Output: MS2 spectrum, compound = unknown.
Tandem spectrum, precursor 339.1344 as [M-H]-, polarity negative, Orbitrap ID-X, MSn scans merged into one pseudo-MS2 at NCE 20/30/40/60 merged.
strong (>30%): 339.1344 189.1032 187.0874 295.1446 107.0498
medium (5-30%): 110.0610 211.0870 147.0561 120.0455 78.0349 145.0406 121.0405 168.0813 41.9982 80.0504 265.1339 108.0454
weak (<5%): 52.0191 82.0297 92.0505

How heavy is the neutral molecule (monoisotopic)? 340.1423
Parent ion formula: C19H19N2O4-
Any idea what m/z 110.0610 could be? C6H8NO-
Indicative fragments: 41.9982 = cyanate
Based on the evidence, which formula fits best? C19H20N2O4
Which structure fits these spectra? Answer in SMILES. O=C(O)c1cncc(C(=O)N2CCC(COCc3ccccc3)C2)c1
